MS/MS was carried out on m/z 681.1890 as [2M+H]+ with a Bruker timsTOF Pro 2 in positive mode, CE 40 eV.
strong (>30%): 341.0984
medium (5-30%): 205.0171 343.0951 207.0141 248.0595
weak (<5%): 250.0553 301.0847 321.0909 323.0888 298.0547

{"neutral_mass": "340.0902", "formula": "C15H15ClF2N4O"}
